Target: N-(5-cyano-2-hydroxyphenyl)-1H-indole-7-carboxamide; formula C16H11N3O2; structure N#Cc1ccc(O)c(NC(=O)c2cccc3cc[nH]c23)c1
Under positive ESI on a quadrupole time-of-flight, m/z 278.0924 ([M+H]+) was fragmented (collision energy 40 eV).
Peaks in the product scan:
+++ [above 30% of base peak]:
144.045 / 116.050
++ [5-30%]:
105.045 / 89.039
+ [below 5%]:
118.065 / 91.054
Ion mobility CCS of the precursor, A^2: 168.4
